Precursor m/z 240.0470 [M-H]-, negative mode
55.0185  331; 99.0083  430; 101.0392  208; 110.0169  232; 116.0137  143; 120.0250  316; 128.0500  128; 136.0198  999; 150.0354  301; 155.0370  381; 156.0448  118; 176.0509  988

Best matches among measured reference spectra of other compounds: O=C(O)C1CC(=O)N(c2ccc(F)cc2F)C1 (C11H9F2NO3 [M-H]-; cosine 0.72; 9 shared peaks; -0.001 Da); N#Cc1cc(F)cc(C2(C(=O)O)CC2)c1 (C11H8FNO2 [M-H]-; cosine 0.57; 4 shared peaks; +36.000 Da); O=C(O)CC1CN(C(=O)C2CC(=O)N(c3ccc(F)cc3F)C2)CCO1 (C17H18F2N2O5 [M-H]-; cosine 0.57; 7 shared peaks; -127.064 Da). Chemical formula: C11H9F2NO3. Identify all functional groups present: carboxylic acid, lactam, benzene ring, aryl fluoride. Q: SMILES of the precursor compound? Fc1cccc(F)c1N1CC(C(=O)O)CC1=O. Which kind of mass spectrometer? Orbitrap ID-X. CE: NCE 60%.
